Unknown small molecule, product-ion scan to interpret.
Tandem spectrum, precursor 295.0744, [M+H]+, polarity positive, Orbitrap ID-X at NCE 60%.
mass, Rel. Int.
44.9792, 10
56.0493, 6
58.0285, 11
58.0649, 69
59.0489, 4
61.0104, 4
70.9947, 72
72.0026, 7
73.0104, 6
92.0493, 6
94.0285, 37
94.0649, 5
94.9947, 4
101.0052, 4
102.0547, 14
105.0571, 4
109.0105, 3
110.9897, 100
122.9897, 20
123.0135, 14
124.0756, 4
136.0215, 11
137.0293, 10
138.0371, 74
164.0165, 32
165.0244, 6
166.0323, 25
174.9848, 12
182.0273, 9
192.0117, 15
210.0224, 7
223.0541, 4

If [M+H]+ is correct, the neutral compound is 295.0744 - 1.0073 = 294.0671 Da.
Candidates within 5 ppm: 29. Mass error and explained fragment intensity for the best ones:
C13H14N2O4S -1.0 ppm, 100%
C8H15ClN6O2S +1.9 ppm, 95%
C10H15FN2O5S -4.9 ppm, 90%
C13H14N2O4S accounts for the largest share of fragment intensity and is selected (-1.0 ppm, RDBE 8).
My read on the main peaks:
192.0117 C9H6NO2S+, loss of C4H9NO2
166.0323 C8H8NOS+, loss of C5H7NO3
164.0165 C8H6NOS+, loss of C5H9NO3
138.0371 C7H8NS+, loss of C6H7NO4
123.0135 C6H5NS+, loss of C7H10NO4
110.9897 C5H3OS+, loss of C8H12N2O3
102.0547 C4H8NO2+, loss of C9H7NO2S
94.0285 C5H4NO+, loss of C8H11NO3S
58.0649 C3H8N+, loss of C10H7NO4S
Portions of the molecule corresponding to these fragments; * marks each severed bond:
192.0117 *C(=O)c1nc(-c2ccco2)sc1C
166.0323 *c1nc(-c2ccco2)sc1C
164.0165 *c1nc(-c2ccco2)sc1C
102.0547 *N(C)C(C)C(=O)O
The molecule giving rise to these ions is Cc1sc(-c2ccco2)nc1C(=O)N(C)C(C)C(=O)O (C13H14N2O4S).
